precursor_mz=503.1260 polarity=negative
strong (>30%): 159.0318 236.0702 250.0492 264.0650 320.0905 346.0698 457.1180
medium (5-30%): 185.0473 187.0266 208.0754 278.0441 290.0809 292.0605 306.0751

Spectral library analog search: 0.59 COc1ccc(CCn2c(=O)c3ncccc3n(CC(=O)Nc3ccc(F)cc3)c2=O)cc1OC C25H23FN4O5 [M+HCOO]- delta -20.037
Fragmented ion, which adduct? [M+HCOO]-
Formula: C26H19FN2O5
Calc. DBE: 18
Which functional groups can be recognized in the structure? amide, ketone, benzene ring, pyridine, aryl fluoride
Can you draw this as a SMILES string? O=C(Cn1cc(C(=O)c2ccccc2)c(=O)c2cc3c(cc21)OCCO3)Nc1ccc(F)cc1
Instrument: Orbitrap ID-X, MSn scans merged into one pseudo-MS2
CE: merged NCE 20/30/40/60
